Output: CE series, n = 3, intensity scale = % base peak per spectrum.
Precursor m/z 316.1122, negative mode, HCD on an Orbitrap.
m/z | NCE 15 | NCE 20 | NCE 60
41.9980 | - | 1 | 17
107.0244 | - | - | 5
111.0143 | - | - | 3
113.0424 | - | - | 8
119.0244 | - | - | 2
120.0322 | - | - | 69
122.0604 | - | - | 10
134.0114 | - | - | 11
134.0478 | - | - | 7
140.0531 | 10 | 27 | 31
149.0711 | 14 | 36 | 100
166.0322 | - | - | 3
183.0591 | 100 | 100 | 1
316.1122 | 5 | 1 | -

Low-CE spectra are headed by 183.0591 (C8H11N2OS-); high-CE spectra are headed by 149.0711 (C8H9N2O-).
Adduct	[M-H]-
Fragments	183.0591 C8H11N2OS-, 149.0711 C8H9N2O-, 140.0531 C7H10NS-, 122.0604 C7H8NO-, 41.9980 CNO-
Formula	C16H19N3O2S
Name	4-ethyl-5-methyl-2-[(4-toluidinocarbonyl)amino]thiophene-3-carboxamide
Smiles	CCc1c(C)sc(NC(=O)Nc2ccc(C)cc2)c1C(N)=O
